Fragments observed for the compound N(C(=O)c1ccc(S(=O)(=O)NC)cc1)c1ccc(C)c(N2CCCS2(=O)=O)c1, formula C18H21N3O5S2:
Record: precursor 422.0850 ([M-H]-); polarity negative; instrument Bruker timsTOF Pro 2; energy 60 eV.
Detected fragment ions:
m/z (Th),RA,label
170.028,100,C7H8NO2S-
93.997,75,CH4NO2S-
139.994,40,
236.096,20,
330.093,8,C16H16N3O3S-
76.032,5,C6H4-
235.087,4,C15H11N2O-
64.970,4,HO2S-
